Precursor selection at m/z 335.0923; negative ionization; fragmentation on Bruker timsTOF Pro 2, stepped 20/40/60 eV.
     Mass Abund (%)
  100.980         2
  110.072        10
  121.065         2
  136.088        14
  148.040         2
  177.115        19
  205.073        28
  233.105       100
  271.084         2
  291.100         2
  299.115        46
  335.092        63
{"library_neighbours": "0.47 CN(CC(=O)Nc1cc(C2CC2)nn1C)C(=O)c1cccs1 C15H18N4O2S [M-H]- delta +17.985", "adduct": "[M-H]-", "formula": "C15H17ClN4O3", "fragments": "299.115 C15H15N4O3-; 233.105 C11H13N4O2-; 205.073 C9H9N4O2-", "neutral_losses": "ClH (hydrogen chloride) to 299.115", "groups": "amide, lactam, furan, pyrazole, aryl chloride", "name": "5-chloro-N-[1-(1,3-dimethyl-1H-pyrazol-5-yl)-2-oxopiperidin-3-yl]furan-2-carboxamide", "smiles": "Cc1cc(N2CCCC(NC(=O)c3ccc(Cl)o3)C2=O)n(C)n1"}
